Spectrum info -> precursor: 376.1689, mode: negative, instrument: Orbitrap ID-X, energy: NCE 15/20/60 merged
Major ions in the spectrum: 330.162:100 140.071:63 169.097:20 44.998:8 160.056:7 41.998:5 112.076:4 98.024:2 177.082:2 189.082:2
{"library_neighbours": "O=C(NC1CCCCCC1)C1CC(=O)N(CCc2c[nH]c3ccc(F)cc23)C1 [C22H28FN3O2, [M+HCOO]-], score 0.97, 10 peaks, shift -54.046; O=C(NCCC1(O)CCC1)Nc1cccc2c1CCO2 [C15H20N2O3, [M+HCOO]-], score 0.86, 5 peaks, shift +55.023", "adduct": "[M+HCOO]-", "candidate_formulas": "C9H24F2N7O2P (+3.0 ppm), C18H22FN3O2 (+3.3 ppm), C18H25N3OS (-3.4 ppm); 17 CHNOPSFCl formulas within 5 ppm", "formula": "C18H22FN3O2", "fragments": "330.162 C18H21FN3O2-, 169.097 C8H13N2O2-, 160.056 C10H7FN-, 140.071 C7H10NO2-, 112.076 C6H10NO-, 41.998 CNO-", "diagnostic_ions": "41.998 = cyanate", "smiles": "CC(C)NC(=O)C1CC(=O)N(CCc2c[nH]c3ccc(F)cc23)C1"}
